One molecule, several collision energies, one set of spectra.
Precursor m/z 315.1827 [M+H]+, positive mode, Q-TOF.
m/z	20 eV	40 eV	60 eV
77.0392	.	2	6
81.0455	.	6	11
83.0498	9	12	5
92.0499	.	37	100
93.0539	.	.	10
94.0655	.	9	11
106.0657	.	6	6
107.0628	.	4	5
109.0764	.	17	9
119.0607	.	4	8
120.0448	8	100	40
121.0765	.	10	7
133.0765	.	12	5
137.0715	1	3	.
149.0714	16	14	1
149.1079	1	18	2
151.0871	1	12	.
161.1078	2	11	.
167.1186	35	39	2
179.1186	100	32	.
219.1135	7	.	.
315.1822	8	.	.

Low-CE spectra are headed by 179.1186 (C10H15N2O+); high-CE spectra are headed by 92.0499 (C6H6N+).
Assign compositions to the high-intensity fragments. 179.1186 C10H15N2O+, 167.1186 C9H15N2O+, 161.1078 C10H13N2+, 151.0871 C8H11N2O+, 149.1079 C9H13N2+, 149.0714 C8H9N2O+, 133.0765 C8H9N2+, 121.0765 C7H9N2+. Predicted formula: C17H22N4O2. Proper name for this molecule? rac-N-{[(2R,3S)-2-(1-ethyl-1H-pyrazol-4-yl)oxolan-3-yl]methyl}-2-methylpyridine-3-carboxamide. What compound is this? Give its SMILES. CCn1cc(C2OCCC2CNC(=O)c2cccnc2C)cn1.
